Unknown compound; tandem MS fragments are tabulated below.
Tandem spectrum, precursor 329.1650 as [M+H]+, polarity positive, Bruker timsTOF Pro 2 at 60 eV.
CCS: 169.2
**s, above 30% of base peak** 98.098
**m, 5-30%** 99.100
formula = C14H24N4O3S
smiles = O=S(=O)(Cc1ccon1)N1CCN(CC2CCNCC2)CC1
name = 1-[(1,2-oxazol-3-yl)methanesulfonyl]-4-[(piperidin-4-yl)methyl]piperazine
